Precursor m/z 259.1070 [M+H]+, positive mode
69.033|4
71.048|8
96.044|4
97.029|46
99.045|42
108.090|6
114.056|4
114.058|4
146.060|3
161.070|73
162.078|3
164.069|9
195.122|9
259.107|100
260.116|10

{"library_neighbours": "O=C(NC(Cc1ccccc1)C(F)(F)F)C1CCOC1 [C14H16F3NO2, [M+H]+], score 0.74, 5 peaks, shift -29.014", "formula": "C14H14N2O3", "fragments": "161.070 C9H9N2O+; 71.048 C4H7O+; 69.033 C4H5O+", "smiles": "c1cc2c(cc1-c1noc(C3CCOC3)n1)CCO2", "instrument": "Bruker timsTOF Pro 2", "collision_energy": "20 eV", "ccs": "160.7"}
